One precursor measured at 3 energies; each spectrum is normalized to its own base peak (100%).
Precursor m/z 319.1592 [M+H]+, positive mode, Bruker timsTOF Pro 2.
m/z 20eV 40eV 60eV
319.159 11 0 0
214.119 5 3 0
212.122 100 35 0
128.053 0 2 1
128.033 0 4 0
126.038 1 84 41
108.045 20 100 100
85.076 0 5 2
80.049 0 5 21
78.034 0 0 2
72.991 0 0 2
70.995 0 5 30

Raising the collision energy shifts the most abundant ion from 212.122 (C10H18N3S+) to 108.045 (C6H6NO+).
fragments: 212.122 C10H18N3S+, 126.038 C6H8NS+, 108.045 C6H6NO+, 80.049 C5H6N+
formula: C16H22N4OS
smiles: CCc1nc(CN2CCN(C(=O)c3c[nH]cc3C)CC2)cs1
